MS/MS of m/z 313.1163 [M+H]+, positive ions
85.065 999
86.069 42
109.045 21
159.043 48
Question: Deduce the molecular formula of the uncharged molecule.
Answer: C15H15F3N2O2
Question: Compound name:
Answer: 5-(2-methyloxolan-2-yl)-3-{[3-(trifluoromethyl)phenyl]methyl}-1,2,4-oxadiazole
Question: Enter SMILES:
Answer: CC1(c2nc(Cc3cccc(C(F)(F)F)c3)no2)CCCO1
Question: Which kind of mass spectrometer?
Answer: Bruker timsTOF Pro 2
Question: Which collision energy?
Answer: 60 eV
Question: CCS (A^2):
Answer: 166.3
